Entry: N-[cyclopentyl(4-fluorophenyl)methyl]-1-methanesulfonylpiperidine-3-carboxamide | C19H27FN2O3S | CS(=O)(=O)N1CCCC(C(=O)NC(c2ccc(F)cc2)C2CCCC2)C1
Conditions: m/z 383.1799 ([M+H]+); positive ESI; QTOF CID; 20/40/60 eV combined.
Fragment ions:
# intense [>30%]
109.045 [C7H6F+] / 177.108 [C12H14F+] / 207.081
# moderate [5-30%]
84.081 [C5H10N+] / 162.059 [C6H12NO2S+] / 190.054 [C7H12NO3S+]
# faint [<5%]
135.061 [C9H8F+]
Ion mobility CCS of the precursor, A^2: 186.8
